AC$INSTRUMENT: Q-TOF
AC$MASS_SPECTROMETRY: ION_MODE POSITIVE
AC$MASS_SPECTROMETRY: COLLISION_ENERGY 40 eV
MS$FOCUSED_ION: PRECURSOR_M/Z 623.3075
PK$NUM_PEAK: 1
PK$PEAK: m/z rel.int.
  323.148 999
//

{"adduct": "[2M+Na]+", "neutral_mass": "300.1586", "formula": "C16H20N4O2"}
